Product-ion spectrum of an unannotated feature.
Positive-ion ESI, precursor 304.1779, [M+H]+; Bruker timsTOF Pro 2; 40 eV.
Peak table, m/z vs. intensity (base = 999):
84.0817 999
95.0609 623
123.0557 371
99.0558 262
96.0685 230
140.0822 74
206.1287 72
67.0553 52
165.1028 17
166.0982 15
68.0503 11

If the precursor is [M+H]+, then M = 304.1779 - 1.0073 = 303.1706 Da.
Accurate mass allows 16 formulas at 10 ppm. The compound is C15H21N5O2 (+3.6 ppm, 8 rings plus double bonds).
Fragments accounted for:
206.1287 C11H16N3O+, loss of C4H6N2O
140.0822 C6H10N3O+, loss of C9H12N2O
123.0557 C6H7N2O+, loss of C9H15N3O
99.0558 C4H7N2O+, loss of C11H15N3O
96.0685 C5H8N2+, loss of C10H14N3O2
95.0609 C5H7N2+, loss of C10H15N3O2
84.0817 C5H10N+, loss of C10H12N4O2
67.0553 C5H7+, loss of C10H15N5O2
Substructure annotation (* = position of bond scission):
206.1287 *C1CCCC1NC(=O)Cc1ccnn1C
140.0822 *NC(=O)Cc1ccnn1C
123.0557 *C(=O)Cc1ccnn1C
99.0558 *Oc1cnn(C)c1
ID: N(C(=O)Cc1ccnn1C)C1CCCC1Oc1cnn(C)c1  FORMULA: C15H21N5O2
